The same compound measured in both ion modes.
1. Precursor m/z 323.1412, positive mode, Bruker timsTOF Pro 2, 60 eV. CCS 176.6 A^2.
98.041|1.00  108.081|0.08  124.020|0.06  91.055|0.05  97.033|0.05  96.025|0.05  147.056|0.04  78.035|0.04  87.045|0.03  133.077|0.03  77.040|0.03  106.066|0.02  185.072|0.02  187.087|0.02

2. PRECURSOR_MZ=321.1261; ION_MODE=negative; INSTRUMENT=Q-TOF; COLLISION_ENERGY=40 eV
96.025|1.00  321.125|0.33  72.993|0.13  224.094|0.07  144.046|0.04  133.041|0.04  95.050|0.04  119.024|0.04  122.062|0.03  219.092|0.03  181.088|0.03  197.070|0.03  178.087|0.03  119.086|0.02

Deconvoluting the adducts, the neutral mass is 322.1339 from 323.1412 as [M+H]+; 322.1334 from 321.1261 as [M-H]-.
Question: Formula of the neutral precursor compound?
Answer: C16H19FN2O4
Question: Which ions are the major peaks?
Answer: from the [M+H]+ precursor, 124.020 C6H3FNO+; 98.041 C5H5FN+; 97.033 C5H4FN+; 96.025 C5H3FN+; 87.045 C4H7O2+
Question: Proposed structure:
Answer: O=C(O)C1CCC(C2CCN(C(=O)c3ccncc3F)CC2)O1
